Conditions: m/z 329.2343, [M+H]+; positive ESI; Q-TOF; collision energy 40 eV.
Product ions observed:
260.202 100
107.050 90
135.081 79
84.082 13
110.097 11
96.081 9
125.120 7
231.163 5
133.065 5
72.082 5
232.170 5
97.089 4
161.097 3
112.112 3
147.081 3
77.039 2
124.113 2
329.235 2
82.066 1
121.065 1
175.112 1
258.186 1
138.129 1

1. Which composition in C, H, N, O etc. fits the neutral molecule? C19H28N4O
2. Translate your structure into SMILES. CCOc1ccc(CCC2CCN(CCn3cncn3)CC2)cc1
